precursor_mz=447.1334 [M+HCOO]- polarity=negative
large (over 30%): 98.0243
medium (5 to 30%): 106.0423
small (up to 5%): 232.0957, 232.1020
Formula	C21H23ClN2O4
Fragments	232.0957 C13H14NO3-; 98.0243 C4H4NO2-
Smiles	COc1ccc(CCNC(=O)C2CC(=O)N(c3cc(Cl)ccc3OC)C2)cc1
Instrument	Bruker timsTOF Pro 2
Collision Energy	60 eV
Ccs	204.7
